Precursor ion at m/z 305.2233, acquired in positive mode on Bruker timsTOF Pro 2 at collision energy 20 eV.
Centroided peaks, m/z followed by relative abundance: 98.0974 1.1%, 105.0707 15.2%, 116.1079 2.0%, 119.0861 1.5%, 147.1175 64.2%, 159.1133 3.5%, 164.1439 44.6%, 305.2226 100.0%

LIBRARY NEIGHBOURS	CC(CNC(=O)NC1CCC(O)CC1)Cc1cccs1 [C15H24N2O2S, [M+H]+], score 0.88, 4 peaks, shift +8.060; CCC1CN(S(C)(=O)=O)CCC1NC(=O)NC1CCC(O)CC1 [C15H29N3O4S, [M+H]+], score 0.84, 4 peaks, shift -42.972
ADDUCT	[M+H]+
FORMULA	C18H28N2O2
FRAGMENTS	164.1439 C11H18N+, 159.1133 C7H15N2O2+, 147.1175 C11H15+
SMILES	Cc1cccc(C(C)(C)CNC(=O)NC2CCC(O)CC2)c1
NAME	1-(4-hydroxycyclohexyl)-3-[2-methyl-2-(3-methylphenyl)propyl]urea
